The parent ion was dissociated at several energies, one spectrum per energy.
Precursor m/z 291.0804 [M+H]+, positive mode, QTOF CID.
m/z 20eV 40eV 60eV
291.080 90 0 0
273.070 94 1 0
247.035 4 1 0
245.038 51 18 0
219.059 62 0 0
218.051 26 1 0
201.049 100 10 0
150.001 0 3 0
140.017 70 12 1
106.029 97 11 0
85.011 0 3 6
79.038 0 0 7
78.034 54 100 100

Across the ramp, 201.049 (C11H9N2S+) is the base peak at the low end and 78.034 (C5H4N+) at the high end.
Question: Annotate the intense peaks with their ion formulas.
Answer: 273.070 C14H13N2O2S+, 245.038 C12H9N2O2S+, 219.059 C11H11N2OS+, 218.051 C11H10N2OS+, 201.049 C11H9N2S+, 140.017 C6H6NOS+, 106.029 C6H4NO+, 78.034 C5H4N+
Question: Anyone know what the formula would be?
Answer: C14H14N2O3S
Question: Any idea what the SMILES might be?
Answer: CCOC(=O)c1sc(NC(=O)c2ccccn2)cc1C
Question: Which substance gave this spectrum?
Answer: ethyl 3-methyl-5-(pyridine-2-amido)thiophene-2-carboxylate
